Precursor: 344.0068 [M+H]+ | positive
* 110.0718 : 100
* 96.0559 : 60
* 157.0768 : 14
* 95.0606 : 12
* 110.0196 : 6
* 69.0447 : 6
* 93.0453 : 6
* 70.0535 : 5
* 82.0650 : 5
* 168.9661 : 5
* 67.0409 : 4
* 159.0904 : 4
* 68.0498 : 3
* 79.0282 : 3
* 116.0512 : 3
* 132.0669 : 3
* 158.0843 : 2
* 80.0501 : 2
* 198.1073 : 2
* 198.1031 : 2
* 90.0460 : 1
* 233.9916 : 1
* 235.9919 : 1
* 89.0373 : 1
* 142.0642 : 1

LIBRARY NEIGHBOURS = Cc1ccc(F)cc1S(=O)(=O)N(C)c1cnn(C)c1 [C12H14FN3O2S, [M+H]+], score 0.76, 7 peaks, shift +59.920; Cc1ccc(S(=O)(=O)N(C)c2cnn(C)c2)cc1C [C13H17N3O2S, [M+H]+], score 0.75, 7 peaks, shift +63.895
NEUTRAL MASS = 342.9990
FORMULA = C12H14BrN3O2S
PRECURSOR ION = C12H15BrN3O2S+
SMILES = Cc1ccc(Br)c(S(=O)(=O)Nc2[nH]nc(C)c2C)c1
INSTRUMENT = Bruker timsTOF Pro 2
COLLISION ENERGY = 60 eV
CCS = 166.9
